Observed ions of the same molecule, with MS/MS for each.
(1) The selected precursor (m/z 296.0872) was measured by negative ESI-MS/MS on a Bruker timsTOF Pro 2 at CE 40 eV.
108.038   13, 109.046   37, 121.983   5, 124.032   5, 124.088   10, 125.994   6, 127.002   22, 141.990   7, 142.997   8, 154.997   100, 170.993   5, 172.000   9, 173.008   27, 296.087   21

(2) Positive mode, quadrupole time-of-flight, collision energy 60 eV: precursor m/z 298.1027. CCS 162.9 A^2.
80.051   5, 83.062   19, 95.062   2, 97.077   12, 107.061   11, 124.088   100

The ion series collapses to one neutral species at 297.0945 from 296.0872 as [M-H]-; 297.0954 from 298.1027 as [M+H]+.
FORMULA	C13H16FN3O2S
FRAGMENTS	from the [M+H]+ precursor, 97.077 C5H9N2+
SMILES	c1(F)ccc(S(=O)(=O)Nc2c(C)c(C)nn2C)c(C)c1
